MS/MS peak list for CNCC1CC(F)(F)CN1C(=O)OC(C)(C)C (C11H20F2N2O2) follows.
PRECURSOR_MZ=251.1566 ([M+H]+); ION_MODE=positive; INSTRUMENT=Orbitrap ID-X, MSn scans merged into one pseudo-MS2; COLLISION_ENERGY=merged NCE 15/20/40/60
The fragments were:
48.024, 2; 53.039, 4; 59.029, 2; 73.045, 5; 80.049, 21; 100.056, 14; 120.062, 91; 151.104, 36; 164.052, 3; 195.094, 100.
